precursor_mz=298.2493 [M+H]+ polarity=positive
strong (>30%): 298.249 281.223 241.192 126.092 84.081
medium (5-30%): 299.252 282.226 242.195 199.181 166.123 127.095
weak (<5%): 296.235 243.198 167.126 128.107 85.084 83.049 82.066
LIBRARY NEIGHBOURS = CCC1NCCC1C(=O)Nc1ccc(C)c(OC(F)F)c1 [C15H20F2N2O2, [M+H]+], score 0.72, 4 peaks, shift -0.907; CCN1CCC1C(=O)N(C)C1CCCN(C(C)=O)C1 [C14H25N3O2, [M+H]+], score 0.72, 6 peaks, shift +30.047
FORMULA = C16H31N3O2
SMILES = CC1CN(CC2CCCN2C(=O)CC(C)(C)N)CC(C)O1
INSTRUMENT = Bruker timsTOF Pro 2
COLLISION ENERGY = stepped 20/40/60 eV
CCS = 171.0
